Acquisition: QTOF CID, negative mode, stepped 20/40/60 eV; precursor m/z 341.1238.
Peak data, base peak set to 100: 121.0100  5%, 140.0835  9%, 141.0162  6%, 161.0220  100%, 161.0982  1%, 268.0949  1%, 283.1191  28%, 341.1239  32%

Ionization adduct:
[M-H]-
Mass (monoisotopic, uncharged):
342.1304
What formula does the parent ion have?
C15H16F3N4O2-
List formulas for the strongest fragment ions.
283.1191 C15H15N4O2-; 161.0220 C7H4F3O-; 141.0162 C7H3F2O-; 121.0100 C7H2FO-
What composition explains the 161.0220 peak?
C7H4F3O-
What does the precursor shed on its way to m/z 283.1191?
F3H
Which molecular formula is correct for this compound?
C15H17F3N4O2
What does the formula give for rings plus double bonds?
8
Detected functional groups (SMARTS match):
amide, benzene ring, trifluoromethyl
Suggested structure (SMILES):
CC(C)c1nc(NC(=O)COc2ccc(C(F)(F)F)cc2)n(C)n1
